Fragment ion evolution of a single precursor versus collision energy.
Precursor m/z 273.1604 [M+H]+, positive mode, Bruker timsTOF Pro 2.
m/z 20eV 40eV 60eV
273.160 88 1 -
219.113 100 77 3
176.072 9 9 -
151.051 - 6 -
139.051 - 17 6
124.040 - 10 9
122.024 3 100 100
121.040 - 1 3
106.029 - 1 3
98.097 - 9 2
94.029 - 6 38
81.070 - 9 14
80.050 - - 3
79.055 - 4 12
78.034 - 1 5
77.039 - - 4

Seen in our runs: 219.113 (C12H15N2O2+) tops the low-energy scan, 122.024 (C6H4NO2+) tops the high-energy scan.
1. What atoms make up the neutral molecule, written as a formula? C16H20N2O2
2. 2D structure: O=C(c1ccc(OCC2CC2)nc1)N1CC2CCC1C2
